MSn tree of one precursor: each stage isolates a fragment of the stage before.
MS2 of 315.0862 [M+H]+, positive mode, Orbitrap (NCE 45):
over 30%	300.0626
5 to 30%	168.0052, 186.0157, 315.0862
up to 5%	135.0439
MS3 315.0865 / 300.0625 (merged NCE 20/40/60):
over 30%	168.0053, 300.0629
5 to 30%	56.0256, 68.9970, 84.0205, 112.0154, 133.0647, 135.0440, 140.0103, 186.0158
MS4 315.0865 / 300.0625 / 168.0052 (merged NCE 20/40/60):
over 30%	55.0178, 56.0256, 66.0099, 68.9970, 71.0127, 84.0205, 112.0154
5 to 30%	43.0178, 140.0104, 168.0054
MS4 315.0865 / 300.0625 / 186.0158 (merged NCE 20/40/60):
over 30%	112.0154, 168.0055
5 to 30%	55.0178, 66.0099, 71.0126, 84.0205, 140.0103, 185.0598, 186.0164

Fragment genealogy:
C17H15O6+, minus CH3 gives C16H12O6+
What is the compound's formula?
C17H14O6
Class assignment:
Phenylpropanoids and polyketides > Flavonoids
Identify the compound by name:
Pectolinarigenin
Connectivity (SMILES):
COc1ccc(-c2cc(=O)c3c(O)c(OC)c(O)cc3o2)cc1
